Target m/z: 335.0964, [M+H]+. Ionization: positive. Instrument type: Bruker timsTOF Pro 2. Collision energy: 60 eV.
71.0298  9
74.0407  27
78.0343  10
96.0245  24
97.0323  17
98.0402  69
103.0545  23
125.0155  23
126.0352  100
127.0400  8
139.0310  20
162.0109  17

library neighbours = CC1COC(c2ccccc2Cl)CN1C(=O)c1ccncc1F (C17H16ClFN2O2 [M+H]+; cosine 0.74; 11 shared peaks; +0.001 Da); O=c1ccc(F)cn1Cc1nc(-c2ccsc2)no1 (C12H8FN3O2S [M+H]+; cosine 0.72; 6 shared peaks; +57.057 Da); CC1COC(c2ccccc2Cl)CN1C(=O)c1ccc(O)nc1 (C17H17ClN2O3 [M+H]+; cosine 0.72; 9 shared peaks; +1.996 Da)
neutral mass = 334.0884
candidate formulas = C14H19FO6S (+1.5 ppm), C17H16ClFN2O2 (+2.1 ppm), C11H11FN10S (+5.5 ppm), C9H13F2N8O2P (+7.2 ppm), C12H19ClN4O3S (+7.4 ppm); 88 CHNOPSFCl formulas within 10 ppm
formula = C17H16ClFN2O2
fragments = 126.0352 C6H5FNO+; 125.0155 C7H6Cl+; 103.0545 C8H7+; 98.0402 C5H5FN+; 96.0245 C5H3FN+
smiles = CC1COC(c2ccccc2Cl)CN1C(=O)c1cncc(F)c1
name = 2-(2-chlorophenyl)-4-(5-fluoropyridine-3-carbonyl)-5-methylmorpholine
